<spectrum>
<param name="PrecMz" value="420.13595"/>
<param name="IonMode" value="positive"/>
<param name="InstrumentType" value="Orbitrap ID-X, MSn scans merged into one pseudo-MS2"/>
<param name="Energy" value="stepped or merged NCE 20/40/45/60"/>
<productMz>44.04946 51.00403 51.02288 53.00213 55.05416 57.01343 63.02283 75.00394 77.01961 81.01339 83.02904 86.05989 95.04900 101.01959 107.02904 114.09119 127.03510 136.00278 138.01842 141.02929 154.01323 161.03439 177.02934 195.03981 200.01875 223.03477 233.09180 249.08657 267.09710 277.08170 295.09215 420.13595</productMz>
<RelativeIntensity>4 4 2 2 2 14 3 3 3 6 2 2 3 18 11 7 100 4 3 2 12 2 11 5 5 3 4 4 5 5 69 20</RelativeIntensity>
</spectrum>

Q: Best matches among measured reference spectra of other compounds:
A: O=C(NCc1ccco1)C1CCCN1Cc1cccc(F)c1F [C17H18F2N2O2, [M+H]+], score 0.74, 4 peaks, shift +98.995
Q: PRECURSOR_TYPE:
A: [M+H]+
Q: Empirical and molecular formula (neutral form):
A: C20H19F2N3O5
Q: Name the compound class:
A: Organoheterocyclic compounds > Pyridines and derivatives > Pyridinecarboxylic acids and derivatives
Q: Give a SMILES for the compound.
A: CC1CCOC2Cn3cc(C(=O)NCc4ccc(F)cc4F)c(=O)c(O)c3C(=O)N12
Q: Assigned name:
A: Dolutegravir
